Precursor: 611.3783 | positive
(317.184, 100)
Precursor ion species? [2M+Na]+
Uncharged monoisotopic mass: 294.1943
Determine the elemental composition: C16H26N2O3
Fragment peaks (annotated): 317.184 C16H26N2NaO3+
Instrument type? Bruker timsTOF Pro 2
Which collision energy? 40 eV
CCS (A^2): 249.2
